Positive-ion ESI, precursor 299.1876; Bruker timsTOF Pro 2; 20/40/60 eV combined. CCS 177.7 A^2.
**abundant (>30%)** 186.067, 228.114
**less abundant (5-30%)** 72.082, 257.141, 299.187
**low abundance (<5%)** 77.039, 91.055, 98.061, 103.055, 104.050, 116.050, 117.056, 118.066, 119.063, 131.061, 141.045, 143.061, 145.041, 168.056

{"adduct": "[M+H]+", "formula": "C17H22N4O", "smiles": "CC(C)n1nc(-c2ccccc2)cc1NC(=O)N1CCCC1"}
